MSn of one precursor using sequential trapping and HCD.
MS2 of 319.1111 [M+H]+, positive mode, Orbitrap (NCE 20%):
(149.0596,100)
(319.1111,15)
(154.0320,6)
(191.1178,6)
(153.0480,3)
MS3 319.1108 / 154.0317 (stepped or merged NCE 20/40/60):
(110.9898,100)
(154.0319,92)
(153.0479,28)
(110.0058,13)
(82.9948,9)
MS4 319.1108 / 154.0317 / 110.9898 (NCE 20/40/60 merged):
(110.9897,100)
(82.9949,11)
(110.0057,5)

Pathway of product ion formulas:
C16H19N2O3S+, minus C9H11NO2 gives C7H8NOS+, minus C2H5N gives C5H3OS+
1. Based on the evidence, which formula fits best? C16H18N2O3S
2. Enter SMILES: COc1c(C)cccc1C(=O)NCCNC(=O)c1cccs1
